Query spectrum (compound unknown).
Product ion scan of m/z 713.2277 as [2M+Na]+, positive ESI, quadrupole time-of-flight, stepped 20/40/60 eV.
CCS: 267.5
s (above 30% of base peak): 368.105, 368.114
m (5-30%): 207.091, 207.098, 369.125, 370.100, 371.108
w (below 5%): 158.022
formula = C14H23N3O3S2
smiles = O=S1(=O)CCC(NC(=O)NC(C)c2nc(C(C)(C)C)cs2)C1
